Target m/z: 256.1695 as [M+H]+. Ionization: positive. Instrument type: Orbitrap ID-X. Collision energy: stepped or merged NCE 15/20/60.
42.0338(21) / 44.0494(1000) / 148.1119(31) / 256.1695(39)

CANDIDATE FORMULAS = C17H21NO (-0.4 ppm), C7H19F2N7O (+1.2 ppm), C12H21F4N (+4.7 ppm); 5 CHNOPSFCl formulas within 5 ppm
FORMULA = C17H21NO
CLASS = Benzenoids / Phenol ethers
SMILES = CNCCC(Oc1ccccc1C)c1ccccc1
NAME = Atomoxetine
